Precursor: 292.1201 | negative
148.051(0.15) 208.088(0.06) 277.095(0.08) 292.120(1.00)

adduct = [M-H]-
formula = C16H15N5O
neutral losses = CH3 (a methyl radical) to 277.095
groups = benzene ring; pyrimidine
smiles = Cc1ccc2ncnc(N3Cc4nc(C)[nH]c(=O)c4C3)c2c1
instrument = Orbitrap ID-X
collision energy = NCE 20/45/60 merged
